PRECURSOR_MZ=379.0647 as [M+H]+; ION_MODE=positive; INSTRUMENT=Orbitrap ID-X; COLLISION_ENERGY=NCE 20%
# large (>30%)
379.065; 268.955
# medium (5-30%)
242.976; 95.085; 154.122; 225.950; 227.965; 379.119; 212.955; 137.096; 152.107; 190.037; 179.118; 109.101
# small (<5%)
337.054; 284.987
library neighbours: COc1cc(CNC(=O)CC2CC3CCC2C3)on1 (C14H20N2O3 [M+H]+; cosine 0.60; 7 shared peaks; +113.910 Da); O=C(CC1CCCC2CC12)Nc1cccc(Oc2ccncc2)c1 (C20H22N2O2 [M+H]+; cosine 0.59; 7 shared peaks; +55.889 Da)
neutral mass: 378.0579
formula: C17H19BrN2O3
precursor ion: C17H20BrN2O3+
name: N'-[(E)-(6-bromo-1,3-benzodioxol-5-yl)methylidene]-1-methylbicyclo[4.1.0]heptane-7-carbohydrazide
smiles: CC12CCCCC1C2C(=O)NN=Cc1cc2c(cc1Br)OCO2
